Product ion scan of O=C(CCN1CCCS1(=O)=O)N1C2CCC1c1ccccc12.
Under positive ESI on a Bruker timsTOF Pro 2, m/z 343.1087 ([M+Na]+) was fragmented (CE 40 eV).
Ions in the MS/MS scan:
<pre>
343.1087 ... 87% C16H20N2NaO3S+
315.0777 ... 100% C14H16N2NaO3S+
251.1167 ... 58% C14H16N2NaO+
224.0876 ... 3%
223.0894 ... 8% C11H15N2OS+
223.0806 ... 4%
198.0185 ... 4%
197.1253 ... 8%
195.0631 ... 5%
154.1209 ... 5%
126.0922 ... 5% C7H12NO+
</pre>
